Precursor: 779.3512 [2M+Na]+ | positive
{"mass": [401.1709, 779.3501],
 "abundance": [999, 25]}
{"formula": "C20H22N6O2", "instrument": "Bruker timsTOF Pro 2", "collision_energy": "20/40/60 eV combined", "ccs": "270.9"}
